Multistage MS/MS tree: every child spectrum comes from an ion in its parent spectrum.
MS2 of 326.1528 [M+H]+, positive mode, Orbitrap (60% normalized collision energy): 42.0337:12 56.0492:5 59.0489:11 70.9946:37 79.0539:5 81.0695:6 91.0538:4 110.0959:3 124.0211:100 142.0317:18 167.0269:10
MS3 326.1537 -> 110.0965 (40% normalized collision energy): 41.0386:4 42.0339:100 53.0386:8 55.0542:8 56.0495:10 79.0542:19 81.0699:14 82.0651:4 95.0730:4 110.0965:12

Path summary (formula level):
C15H24N3O3S+ -(C8H12N2O3S)-> C7H12N+
Question: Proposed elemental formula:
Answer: C15H23N3O3S
Question: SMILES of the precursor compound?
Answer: COC(C)c1nc(CNC(=O)N2CCC3(CCO3)CC2)cs1
